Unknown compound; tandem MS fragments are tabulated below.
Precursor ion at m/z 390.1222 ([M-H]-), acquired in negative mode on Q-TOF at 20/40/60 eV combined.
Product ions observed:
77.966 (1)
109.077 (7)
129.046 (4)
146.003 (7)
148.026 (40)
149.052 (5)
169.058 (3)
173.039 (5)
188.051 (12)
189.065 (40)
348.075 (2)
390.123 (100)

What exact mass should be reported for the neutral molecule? 391.1290
Proposed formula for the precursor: C15H19F3N5O2S-
Annotate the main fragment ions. 189.065 C8H8F3N2-; 173.039 C6H9N2O2S-; 149.052 C8H6FN2-; 146.003 C3H4N3O2S-; 109.077 C6H9N2-
Annotation, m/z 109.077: C6H9N2-
Assign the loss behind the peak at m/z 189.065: C7H11N3O2S
Elemental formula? C15H20F3N5O2S
Hydrogen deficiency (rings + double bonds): 7
Which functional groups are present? sulfonamide; imidazole; trifluoromethyl
Structure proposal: CC(C)n1cnc(S(=O)(=O)NCC2CCc3nc(C(F)(F)F)cn3C2)c1
